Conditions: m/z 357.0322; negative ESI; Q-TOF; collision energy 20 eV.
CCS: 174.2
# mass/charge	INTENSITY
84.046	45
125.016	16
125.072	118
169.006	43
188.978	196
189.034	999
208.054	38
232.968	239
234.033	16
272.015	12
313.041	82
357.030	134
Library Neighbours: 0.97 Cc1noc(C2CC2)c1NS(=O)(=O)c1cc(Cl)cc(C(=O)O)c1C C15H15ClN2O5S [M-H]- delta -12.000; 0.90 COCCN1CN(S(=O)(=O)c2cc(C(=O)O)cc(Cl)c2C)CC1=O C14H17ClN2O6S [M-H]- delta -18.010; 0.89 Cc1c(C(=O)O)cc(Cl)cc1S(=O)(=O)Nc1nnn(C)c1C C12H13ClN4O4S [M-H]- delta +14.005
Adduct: [M-H]-
Candidate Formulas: C14H15ClN2O5S (+1.3 ppm), C16H6N8OS (+2.6 ppm), C17H11ClF4O2 (+3.1 ppm); 164 CHNOPSFCl formulas within 10 ppm
Formula: C14H15ClN2O5S
Fragments: 313.041 C13H14ClN2O3S-, 232.968 C8H6ClO4S-, 188.978 C7H6ClO2S-, 125.072 C6H9N2O-, 84.046 C4H6NO-
Name: 5-chloro-3-[(5-ethyl-3-methyl-1,2-oxazol-4-yl)sulfamoyl]-2-methylbenzoic acid
Smiles: CCc1onc(C)c1NS(=O)(=O)c1cc(Cl)cc(C(=O)O)c1C
